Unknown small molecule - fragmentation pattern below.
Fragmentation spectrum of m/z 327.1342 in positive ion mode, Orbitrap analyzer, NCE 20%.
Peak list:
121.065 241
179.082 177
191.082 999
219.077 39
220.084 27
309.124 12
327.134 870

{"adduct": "[M+H]+", "neutral_mass": "326.1267", "fragments": "191.082 C10H11N2O2+, 179.082 C9H11N2O2+, 121.065 C8H9O+", "formula": "C18H18N2O4", "groups": "amide, lactam, benzene ring", "smiles": "c12cc(NC(=O)COc3cccc(C)c3)ccc1OCCNC2=O"}
